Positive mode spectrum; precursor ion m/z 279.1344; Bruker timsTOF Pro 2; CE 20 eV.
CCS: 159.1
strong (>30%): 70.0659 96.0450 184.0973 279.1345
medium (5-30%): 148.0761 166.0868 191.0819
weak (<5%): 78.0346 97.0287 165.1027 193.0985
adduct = [M+H]+
precursor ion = C14H19N2O4+
fragments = 184.0973 C9H14NO3+, 96.0450 C5H6NO+, 70.0659 C4H8N+
diagnostic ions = 70.0659 = pyrrolinium (proline/pyrrolidine immonium)
formula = C14H18N2O4
smiles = O=C(N1CCC(Oc2ccccn2)C1)C1(O)CCOC1
